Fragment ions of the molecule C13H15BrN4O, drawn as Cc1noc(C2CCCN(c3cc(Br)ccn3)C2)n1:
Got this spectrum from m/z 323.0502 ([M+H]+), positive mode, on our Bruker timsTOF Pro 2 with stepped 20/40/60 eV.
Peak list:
```text
1) 323.0501 = 100 (C13H16BrN4O+)
2) 151.0869 = 23 (C8H11N2O+)
3) 239.0177 = 21 (C10H12BrN2+)
4) 155.9451 = 19 (C5H3BrN+)
5) 210.9866 = 13 (C8H8BrN2+)
6) 184.9713 = 12 (C6H6BrN2+)
7) 198.9866 = 11 (C7H8BrN2+)
```
